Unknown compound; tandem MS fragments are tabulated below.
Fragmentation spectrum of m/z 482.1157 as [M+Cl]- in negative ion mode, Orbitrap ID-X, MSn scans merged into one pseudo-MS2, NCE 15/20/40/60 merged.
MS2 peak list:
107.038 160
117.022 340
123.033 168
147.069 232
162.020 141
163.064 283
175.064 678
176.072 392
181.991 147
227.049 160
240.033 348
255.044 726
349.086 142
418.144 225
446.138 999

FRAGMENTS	446.138 C21H24N3O6S-, 418.144 C20H24N3O5S-, 255.044 C10H11N2O4S-, 227.049 C9H11N2O3S-, 176.072 C10H10NO2-
FORMULA	C21H25N3O6S
GROUPS	amide, lactam, sulfonamide, benzene ring, piperidine, furan
NAME	1-[(2-ETHYL-3-OXO-3,4-DIHYDRO-2H-1,4-BENZOXAZIN-6-YL)SULFONYL]-N-[(FURAN-2-YL)METHYL]PIPERIDINE-4-CARBOXAMIDE
SMILES	CCC1Oc2ccc(S(=O)(=O)N3CCC(C(=O)NCc4ccco4)CC3)cc2NC1=O
